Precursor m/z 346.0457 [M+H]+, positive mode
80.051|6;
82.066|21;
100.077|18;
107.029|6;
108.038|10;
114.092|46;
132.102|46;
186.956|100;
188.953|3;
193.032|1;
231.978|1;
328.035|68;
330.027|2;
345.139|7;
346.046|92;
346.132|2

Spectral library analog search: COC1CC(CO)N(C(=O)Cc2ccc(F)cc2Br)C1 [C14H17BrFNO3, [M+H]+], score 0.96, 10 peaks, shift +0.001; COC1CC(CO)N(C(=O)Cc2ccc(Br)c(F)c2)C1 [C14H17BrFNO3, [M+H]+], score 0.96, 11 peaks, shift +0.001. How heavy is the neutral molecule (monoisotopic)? 345.0376. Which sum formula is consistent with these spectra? C14H17BrFNO3. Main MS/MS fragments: 328.035 C14H16BrFNO2+, 186.956 C7H5BrF+, 114.092 C6H12NO+. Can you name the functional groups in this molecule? amide; alcohol; methoxy; benzene ring; pyrrolidine; aryl fluoride; aryl bromide. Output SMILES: C(O)C1CC(OC)CN1C(=O)Cc1ccc(F)c(Br)c1. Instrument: Bruker timsTOF Pro 2. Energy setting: stepped 20/40/60 eV. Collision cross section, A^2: 168.2.
